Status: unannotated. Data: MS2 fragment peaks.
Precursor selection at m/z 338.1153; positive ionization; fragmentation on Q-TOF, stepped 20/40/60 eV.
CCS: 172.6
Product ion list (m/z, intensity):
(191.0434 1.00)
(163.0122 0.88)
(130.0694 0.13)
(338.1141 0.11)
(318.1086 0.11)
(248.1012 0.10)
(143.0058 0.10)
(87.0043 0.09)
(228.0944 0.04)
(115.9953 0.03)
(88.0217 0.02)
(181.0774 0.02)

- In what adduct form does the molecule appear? [M+H]+
- Molecular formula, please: C13H18F3N3O2S
- Write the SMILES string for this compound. CCn1cc(C(=O)N2CC(C)S(=O)C(C)C2)c(C(F)(F)F)n1
